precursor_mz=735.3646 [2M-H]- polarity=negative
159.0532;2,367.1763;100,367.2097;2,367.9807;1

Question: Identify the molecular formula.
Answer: C20H24N4O3
Question: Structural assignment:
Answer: O=C(Nc1nc(-c2ccccc2)co1)C1CCN(C(=O)N2CCCC2)CC1
Question: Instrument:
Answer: Bruker timsTOF Pro 2
Question: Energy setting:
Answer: 40 eV
Question: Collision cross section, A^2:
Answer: 278.6
